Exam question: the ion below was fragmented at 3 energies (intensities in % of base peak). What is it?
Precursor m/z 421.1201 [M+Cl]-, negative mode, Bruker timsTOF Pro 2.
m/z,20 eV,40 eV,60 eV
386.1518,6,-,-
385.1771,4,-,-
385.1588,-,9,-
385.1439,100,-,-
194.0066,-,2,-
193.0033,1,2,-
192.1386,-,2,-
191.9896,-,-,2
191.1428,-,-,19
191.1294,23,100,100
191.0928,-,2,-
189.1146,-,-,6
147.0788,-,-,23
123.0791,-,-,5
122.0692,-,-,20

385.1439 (C20H22ClN4O2-) rules the low-energy spectrum, and 191.1294 (C10H15N4-) rules the high-energy one.
Q: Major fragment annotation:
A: 385.1439 C20H22ClN4O2-, 191.1294 C10H15N4-
Q: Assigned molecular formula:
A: C20H23ClN4O2
Q: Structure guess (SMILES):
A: O=C(Cc1cc(Cl)cc2c1OCC2)N1CCCC(c2n[nH]c(C3CC3)n2)C1
